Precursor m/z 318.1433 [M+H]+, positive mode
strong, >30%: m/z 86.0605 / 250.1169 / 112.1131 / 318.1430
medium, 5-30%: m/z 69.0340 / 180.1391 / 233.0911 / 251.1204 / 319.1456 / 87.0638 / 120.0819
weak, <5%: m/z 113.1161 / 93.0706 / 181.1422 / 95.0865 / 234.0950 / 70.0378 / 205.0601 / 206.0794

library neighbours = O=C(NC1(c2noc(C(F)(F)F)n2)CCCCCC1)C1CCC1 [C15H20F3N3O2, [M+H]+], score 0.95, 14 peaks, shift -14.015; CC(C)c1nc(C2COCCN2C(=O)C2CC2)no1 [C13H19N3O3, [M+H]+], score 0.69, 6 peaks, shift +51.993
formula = C14H18F3N3O2
fragments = 250.1169 C10H15F3N3O+, 112.1131 C7H14N+, 86.0605 C4H8NO+
groups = amide; trifluoromethyl
smiles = O=C(NC1(c2noc(C(F)(F)F)n2)CCCCCC1)C1CC1
instrument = Bruker timsTOF Pro 2
collision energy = 20 eV
ccs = 167.3
